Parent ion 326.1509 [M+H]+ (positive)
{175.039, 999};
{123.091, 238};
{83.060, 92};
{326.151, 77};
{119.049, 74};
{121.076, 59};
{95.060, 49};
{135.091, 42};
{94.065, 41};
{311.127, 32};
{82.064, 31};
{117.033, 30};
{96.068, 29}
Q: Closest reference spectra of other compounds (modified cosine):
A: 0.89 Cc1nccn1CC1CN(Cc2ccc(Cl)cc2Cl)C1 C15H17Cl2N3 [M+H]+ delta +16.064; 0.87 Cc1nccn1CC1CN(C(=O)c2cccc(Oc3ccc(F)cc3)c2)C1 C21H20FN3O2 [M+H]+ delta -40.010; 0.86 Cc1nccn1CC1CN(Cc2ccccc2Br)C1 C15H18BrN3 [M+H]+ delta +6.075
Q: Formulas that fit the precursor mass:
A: C18H19N3O3 (+3.0 ppm), C10H20F5N3O3 (+3.5 ppm), C12H21F2N3O5 (-4.0 ppm); 18 CHNOPSFCl formulas within 5 ppm
Q: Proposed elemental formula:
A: C18H19N3O3
Q: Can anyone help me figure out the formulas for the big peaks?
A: 175.039 C10H7O3+, 123.091 C7H11N2+, 83.060 C4H7N2+
Q: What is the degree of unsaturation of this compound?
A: 11
Q: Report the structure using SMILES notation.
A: COc1cccc2cc(C(=O)N3CC(Cn4ccnc4C)C3)oc12
Q: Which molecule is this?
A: 1-{[1-(7-methoxy-1-benzofuran-2-carbonyl)azetidin-3-yl]methyl}-2-methyl-1H-imidazole
Q: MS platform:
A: Orbitrap ID-X
Q: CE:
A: NCE 45
